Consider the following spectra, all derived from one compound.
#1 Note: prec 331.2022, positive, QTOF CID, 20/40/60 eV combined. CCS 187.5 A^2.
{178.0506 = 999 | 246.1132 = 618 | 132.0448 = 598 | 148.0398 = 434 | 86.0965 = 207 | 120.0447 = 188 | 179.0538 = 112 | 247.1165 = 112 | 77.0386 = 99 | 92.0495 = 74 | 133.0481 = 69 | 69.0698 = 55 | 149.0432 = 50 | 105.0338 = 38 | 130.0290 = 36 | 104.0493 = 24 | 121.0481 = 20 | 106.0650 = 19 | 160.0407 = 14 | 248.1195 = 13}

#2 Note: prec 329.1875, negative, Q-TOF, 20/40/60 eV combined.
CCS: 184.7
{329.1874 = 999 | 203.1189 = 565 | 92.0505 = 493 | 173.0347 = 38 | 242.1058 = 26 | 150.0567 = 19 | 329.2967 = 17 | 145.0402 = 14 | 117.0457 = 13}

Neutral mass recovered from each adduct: 330.1949 from 331.2022 as [M+H]+; 330.1948 from 329.1875 as [M-H]-.
FORMULA: C19H26N2O3
FRAGMENTS: from the [M-H]- precursor, 203.1189 C12H15N2O-; 173.0347 C9H5N2O2-; 92.0505 C6H6N-
SMILES: O=C(COC1CCCC1)Nc1ccccc1C(=O)NC1CCCC1
